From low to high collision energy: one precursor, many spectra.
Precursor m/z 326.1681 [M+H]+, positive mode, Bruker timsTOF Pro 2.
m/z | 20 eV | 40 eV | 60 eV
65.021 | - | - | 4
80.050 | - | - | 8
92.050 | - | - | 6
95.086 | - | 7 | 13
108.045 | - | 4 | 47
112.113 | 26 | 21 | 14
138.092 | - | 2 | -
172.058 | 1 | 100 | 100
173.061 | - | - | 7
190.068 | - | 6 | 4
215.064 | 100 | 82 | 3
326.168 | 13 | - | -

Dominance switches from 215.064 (C9H9F2N2O2+) to 172.058 (C8H8F2NO+) across the collision energy range.
FRAGMENTS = 215.064 C9H9F2N2O2+, 172.058 C8H8F2NO+, 112.113 C7H14N+, 108.045 C6H6NO+, 95.086 C7H11+
FORMULA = C16H21F2N3O2
SMILES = O=C(NCc1cc(OCC(F)F)ccn1)N1CC2CCCC2C1
NAME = (3aR,6aS)-N-{[4-(2,2-difluoroethoxy)pyridin-2-yl]methyl}-octahydrocyclopenta[c]pyrrole-2-carboxamide
